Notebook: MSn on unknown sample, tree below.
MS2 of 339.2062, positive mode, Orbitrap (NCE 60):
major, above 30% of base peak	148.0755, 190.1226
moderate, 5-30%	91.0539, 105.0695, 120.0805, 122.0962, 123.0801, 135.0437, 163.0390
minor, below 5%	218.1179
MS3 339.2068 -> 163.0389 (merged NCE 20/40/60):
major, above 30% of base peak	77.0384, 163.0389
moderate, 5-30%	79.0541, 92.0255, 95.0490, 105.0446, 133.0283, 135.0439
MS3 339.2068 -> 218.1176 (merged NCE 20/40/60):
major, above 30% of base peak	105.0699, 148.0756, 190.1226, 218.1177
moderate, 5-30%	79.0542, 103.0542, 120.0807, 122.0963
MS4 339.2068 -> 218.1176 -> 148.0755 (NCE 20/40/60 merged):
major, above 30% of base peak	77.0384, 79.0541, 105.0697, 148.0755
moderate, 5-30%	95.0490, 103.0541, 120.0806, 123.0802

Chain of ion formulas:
C21H27N2O2+ -(C8H11N)-> C13H16NO2+ -(C4H6O)-> C9H10NO+
{"adduct": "[M+H]+", "formula": "C21H26N2O2", "name": "N,N'-bis(2,3-dimethylphenyl)pentanediamide", "smiles": "c1cc(C)c(C)c(NC(=O)CCCC(=O)Nc2cccc(C)c2C)c1"}
